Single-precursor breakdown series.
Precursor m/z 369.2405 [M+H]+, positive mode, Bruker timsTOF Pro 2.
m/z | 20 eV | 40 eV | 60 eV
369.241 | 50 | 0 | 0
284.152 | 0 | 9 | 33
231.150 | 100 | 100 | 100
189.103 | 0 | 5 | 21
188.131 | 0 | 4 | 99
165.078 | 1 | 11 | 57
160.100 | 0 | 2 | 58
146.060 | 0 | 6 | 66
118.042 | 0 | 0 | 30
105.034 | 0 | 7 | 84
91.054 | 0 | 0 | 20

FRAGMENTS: 284.152 C15H18N5O+, 231.150 C14H19N2O+, 189.103 C11H13N2O+, 188.131 C12H16N2+, 165.078 C7H9N4O+, 160.100 C10H12N2+, 146.060 C9H8NO+, 118.042 C6H4N3+
FORMULA: C20H28N6O
SMILES: CC(C)N1CCN(c2ccc(C(=O)Nc3nnc(C4CC4)n3C)cc2)CC1
